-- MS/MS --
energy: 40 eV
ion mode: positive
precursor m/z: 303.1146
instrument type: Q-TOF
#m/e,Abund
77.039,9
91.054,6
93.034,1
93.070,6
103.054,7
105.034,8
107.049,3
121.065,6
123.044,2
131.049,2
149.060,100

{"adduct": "[M+H]+", "neutral_mass": "302.1067", "precursor_ion": "C16H16FN2O3+", "fragments": "149.060 C9H9O2+, 105.034 C7H5O+, 77.039 C6H5+", "diagnostic_ions": "91.054 = benzyl/tropylium, 77.039 = phenyl", "formula": "C16H15FN2O3", "rdbe": "10", "groups": "urea; benzene ring; aryl fluoride", "smiles": "O=C(NCc1cccc2c1OCCO2)Nc1ccccc1F"}
